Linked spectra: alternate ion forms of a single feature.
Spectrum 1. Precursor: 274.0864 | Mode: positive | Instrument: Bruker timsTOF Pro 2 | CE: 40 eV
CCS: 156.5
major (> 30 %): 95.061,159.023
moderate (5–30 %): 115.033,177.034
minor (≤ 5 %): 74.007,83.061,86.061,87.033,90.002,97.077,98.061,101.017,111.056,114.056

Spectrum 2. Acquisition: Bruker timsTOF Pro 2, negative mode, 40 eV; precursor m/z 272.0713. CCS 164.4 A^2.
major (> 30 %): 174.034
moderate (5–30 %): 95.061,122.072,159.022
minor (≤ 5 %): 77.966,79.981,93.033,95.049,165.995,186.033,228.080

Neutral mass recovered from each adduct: 273.0791 from 274.0864 as [M+H]+; 273.0786 from 272.0713 as [M-H]-.
1. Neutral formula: C10H15N3O4S
2. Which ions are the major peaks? from the [M+H]+ precursor, 159.023 C5H7N2O2S+; 115.033 C4H7N2S+; 101.017 C3H5N2S+; 95.061 C5H7N2+; 74.007 C2H4NS+
3. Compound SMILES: Cc1nc(S(=O)(=O)N2CCC(C(=O)O)C2)cn1C
